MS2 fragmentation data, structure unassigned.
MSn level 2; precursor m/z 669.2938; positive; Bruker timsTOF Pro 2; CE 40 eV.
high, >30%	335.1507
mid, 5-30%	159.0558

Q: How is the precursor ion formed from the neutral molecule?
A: [2M+H]+
Q: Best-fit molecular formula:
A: C19H18N4O2
Q: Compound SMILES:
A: Cn1cnc2cc(C(=O)N3CCN(c4ccccc4)C(=O)C3)ccc21
